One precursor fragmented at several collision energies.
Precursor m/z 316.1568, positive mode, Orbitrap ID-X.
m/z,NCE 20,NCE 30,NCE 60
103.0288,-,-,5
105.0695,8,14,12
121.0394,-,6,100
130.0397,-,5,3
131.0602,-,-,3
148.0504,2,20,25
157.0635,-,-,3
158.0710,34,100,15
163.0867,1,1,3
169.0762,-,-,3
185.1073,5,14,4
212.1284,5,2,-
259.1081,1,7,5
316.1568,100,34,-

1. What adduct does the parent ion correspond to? [M+H]+
2. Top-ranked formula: C19H17N5
3. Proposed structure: N#Cc1ccnc(N2CC(n3c(C4CC4)nc4ccccc43)C2)c1
